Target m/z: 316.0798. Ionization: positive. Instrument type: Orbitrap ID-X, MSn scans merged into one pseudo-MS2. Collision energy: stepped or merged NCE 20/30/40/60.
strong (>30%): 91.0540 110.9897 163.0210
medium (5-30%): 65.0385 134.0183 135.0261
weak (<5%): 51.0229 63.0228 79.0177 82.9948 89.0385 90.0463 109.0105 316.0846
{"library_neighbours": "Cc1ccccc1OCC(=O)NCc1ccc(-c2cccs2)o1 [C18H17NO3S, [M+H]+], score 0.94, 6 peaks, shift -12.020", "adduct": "[M+H]+", "candidate_formulas": "C7H12F3N7O2S (0.0 ppm), C17H14FNO2S (-1.3 ppm), C11H22ClNO3S2 (-1.4 ppm), C10H14FN7S2 (-3.5 ppm), C12H17N3O3S2 (+4.4 ppm); 29 CHNOPSFCl formulas within 5 ppm", "formula": "C17H14FNO2S", "diagnostic_ions": "91.0540 = benzyl/tropylium", "smiles": "O=C(Cc1ccc(F)cc1)NCc1ccc(-c2cccs2)o1"}
